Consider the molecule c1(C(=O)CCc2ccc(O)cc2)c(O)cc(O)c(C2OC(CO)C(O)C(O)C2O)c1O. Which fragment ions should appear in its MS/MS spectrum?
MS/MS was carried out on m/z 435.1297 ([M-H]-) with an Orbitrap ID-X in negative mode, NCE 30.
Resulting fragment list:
**+++, over 30%** 315.0863 [C17H15O6-]
**++, 5 to 30%** 167.0341 [C8H7O4-], 209.0445 [C10H9O5-], 273.0759 [C15H13O5-], 345.0969 [C18H17O7-]
**+, up to 5%** 197.0445 [C9H9O5-]
